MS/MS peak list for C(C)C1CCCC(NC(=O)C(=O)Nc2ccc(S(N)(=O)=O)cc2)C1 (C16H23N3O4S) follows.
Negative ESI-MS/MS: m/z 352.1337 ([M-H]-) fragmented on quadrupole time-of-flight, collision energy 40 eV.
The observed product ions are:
MZ,Relative intensity,Ion
77.9657,25,NO2S-
78.9734,26,HNO2S-
92.0510,4,C6H6N-
155.0052,4,C6H5NO2S-
171.0235,100,C6H7N2O2S-
CCS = 198.1
